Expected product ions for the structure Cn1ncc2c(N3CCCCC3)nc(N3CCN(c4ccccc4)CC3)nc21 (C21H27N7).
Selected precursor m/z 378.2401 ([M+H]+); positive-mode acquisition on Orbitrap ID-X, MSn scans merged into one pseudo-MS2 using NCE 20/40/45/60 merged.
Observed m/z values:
mz:69.0697 ab:4 / mz:84.0806 ab:2 / mz:120.0806 ab:2 /
mz:147.0663 ab:2 / mz:148.0615 ab:10 / mz:168.0681 ab:3 /
mz:203.1038 ab:5 / mz:259.1664 ab:100 / mz:285.1825 ab:3 /
mz:378.2395 ab:35
